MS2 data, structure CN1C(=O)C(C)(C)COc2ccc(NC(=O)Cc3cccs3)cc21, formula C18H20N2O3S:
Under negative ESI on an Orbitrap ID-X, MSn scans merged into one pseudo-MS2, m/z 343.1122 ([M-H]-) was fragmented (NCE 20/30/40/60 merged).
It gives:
41.9984	4	CNO-
78.0349	5	C5H4N-
97.0114	17	C5H5S-
105.0459	8	C6H5N2-
159.0200	6
161.0356	100	C8H5N2O2-
231.0775	21	C12H11N2O3-
343.1126	27	C18H19N2O3S-
